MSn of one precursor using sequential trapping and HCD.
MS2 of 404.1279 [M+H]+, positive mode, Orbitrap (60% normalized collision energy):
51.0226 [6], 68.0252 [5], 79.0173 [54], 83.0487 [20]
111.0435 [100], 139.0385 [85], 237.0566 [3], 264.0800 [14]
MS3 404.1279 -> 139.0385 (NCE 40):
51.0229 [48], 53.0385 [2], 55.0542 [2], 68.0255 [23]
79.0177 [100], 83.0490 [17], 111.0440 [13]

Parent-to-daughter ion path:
C19H22N3O5S+ -(C12H15N3O2S)-> C7H7O3+
Q: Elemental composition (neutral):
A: C19H21N3O5S
Q: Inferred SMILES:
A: CCCc1cnc2c(c1SCc1ccc(C(=O)OC)o1)c(=O)n(C)c(=O)n2C
